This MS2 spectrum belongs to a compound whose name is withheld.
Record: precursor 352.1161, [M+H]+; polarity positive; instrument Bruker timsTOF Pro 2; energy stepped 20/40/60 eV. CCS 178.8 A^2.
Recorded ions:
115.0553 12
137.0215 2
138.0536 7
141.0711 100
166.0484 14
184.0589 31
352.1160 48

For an [M+H]+ ion, the uncharged species has mass 352.1161 - 1.0073 = 351.1088 Da.
89 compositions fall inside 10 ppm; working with C18H16F3NO3 (+1.7 ppm; RDBE 10).
Product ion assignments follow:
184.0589 C6H9F3NO2+, loss of C12H8O
166.0484 C6H7F3NO+, loss of C12H10O2
138.0536 C5H7F3N+, loss of C13H10O3
Our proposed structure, O=C(O)C1CN(C(=O)Cc2ccc3ccccc3c2)CC1C(F)(F)F, matches the formula C18H16F3NO3.
